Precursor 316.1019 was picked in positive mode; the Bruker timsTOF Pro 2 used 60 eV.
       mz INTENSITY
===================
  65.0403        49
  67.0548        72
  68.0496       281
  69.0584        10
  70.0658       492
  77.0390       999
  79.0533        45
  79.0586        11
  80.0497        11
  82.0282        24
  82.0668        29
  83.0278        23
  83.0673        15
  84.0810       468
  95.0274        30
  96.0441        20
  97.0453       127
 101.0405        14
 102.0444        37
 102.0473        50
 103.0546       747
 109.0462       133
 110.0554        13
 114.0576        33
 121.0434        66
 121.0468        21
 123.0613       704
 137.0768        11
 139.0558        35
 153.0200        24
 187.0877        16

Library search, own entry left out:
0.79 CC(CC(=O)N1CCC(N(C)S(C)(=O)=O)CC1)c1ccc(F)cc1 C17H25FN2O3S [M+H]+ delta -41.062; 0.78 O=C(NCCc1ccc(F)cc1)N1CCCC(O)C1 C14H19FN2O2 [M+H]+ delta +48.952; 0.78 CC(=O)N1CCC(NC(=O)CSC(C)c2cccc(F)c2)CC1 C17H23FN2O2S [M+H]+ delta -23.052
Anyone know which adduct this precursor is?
[M+H]+
Formula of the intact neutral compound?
C14H18FNO4S
Elemental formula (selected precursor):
C14H19FNO4S+
Q: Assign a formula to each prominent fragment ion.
103.0546 C8H7+; 77.0390 C6H5+; 70.0658 C4H8N+
Suggested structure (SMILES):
O=S(=O)(c1c(C)cc(F)cc1C)N(CCC(=O)O)C1CC1
Identity:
3-(N-cyclopropyl-4-fluoro-2,6-dimethylbenzenesulfonamido)propanoic acid
